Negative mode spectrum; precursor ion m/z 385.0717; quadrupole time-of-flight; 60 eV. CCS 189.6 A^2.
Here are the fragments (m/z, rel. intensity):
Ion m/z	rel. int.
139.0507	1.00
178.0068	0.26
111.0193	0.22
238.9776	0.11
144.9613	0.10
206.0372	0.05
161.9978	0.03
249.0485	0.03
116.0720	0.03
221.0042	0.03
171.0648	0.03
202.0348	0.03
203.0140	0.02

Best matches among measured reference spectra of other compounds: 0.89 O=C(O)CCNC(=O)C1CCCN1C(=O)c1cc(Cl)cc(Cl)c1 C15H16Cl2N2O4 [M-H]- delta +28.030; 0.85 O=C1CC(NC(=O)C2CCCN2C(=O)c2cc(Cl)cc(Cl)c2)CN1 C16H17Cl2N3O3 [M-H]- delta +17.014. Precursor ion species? [M-H]-. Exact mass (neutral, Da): 386.0800. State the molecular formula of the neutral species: C17H20Cl2N2O4. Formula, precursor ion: C17H19Cl2N2O4-. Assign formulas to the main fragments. 238.9776 C10H5Cl2N2O-, 206.0372 C11H9ClNO-, 178.0068 C9H5ClNO-, 144.9613 C6H3Cl2-, 139.0507 C6H7N2O2-. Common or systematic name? 2-({[1-(3,5-dichlorobenzoyl)pyrrolidin-2-yl]formamido}methyl)butanoic acid. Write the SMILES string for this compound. CCC(CNC(=O)C1CCCN1C(=O)c1cc(Cl)cc(Cl)c1)C(=O)O.
